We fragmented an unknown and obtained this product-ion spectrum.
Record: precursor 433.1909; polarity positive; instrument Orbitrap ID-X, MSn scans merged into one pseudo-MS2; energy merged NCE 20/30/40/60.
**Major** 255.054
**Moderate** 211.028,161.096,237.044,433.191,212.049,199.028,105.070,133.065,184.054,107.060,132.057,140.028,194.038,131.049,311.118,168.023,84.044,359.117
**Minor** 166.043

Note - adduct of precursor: [M+H]+. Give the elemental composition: C21H28N4O4S. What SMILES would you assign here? CCc1ccc(OCC(O)Cn2c(SC(C)CC)nc3c2c(=O)[nH]c(=O)n3C)cc1.
